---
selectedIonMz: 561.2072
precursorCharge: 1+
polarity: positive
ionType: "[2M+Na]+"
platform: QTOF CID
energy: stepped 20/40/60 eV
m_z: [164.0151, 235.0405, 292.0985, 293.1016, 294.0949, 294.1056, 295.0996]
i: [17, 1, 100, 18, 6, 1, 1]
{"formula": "C13H19NO3S", "smiles": "CC(C)(NC(=O)c1sccc1C)C(C)(C)C(=O)O"}
